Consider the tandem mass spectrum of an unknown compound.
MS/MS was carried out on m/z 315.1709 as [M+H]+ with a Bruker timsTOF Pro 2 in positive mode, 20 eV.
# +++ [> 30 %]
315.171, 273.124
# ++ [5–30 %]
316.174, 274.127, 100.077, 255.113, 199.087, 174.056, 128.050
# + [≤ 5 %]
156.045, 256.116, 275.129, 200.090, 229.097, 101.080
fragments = 273.124 C15H17N2O3+, 255.113 C15H15N2O2+, 199.087 C12H11N2O+, 128.050 C9H6N+, 100.077 C5H10NO+
neutral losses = C3H6 (propene) to 273.124
formula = C18H22N2O3
rdbe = 9
smiles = CC(C)OCC1CN(C(=O)c2ccc3ccccc3n2)CCO1
name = 2-{2-[(propan-2-yloxy)methyl]morpholine-4-carbonyl}quinoline
